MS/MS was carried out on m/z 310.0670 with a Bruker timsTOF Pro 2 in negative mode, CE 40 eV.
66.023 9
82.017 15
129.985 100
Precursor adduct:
[M-H]-
Which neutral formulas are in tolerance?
C13H14FN3O3S (+0.9 ppm), C8H9F4N7O2 (-3.6 ppm), C14H7F2N7 (+3.8 ppm), C13H9N7O3 (-7.7 ppm), C7H14ClF4N5O2 (-9.4 ppm); 61 CHNOPSFCl formulas within 10 ppm
Chemical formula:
C13H14FN3O3S
Annotation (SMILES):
n1cc(S(=O)(=O)Nc2ccc(F)cc2OCC2CC2)c[nH]1
